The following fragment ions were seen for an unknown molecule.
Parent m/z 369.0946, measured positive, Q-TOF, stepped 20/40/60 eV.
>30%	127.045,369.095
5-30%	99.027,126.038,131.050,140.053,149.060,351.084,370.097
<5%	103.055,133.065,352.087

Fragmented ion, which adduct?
[M+H]+
Neutral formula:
C16H20N2O4S2
Structure, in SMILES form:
Cc1nc(C)c(CCNS(=O)(=O)c2cc(C(=O)O)c(C)cc2C)s1
